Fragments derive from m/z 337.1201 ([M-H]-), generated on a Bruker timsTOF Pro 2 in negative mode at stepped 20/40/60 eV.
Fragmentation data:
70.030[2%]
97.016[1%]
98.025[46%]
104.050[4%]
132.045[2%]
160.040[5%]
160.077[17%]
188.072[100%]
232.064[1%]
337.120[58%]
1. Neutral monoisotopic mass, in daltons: 338.1267
2. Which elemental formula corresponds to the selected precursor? C19H17N2O4-
3. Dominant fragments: 188.072 C11H10NO2-, 160.077 C10H10NO-, 98.025 C4H4NO2-
4. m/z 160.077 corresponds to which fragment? C10H10NO-
5. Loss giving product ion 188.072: C8H7NO2
6. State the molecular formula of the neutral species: C19H18N2O4
7. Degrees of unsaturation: 12
8. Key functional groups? carboxylic acid, amide, lactam, benzene ring
9. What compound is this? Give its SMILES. c1ccc(N2CC(C(=O)NCc3ccc(C(=O)O)cc3)CC2=O)cc1
